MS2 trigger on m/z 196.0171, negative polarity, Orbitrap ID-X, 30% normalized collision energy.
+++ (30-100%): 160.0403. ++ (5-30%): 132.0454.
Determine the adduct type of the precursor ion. [M+Cl]-. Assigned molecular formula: C9H7NO2. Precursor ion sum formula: C9H7ClNO2-. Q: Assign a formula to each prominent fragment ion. 160.0403 C9H6NO2-; 132.0454 C8H6NO-. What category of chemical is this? Organoheterocyclic compounds > Indoles and derivatives > Hydroxyindoles. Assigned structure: C(=O)c1c[nH]c2cccc(O)c12. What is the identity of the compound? 4-hydroxy-1H-indole-3-carbaldehyde.
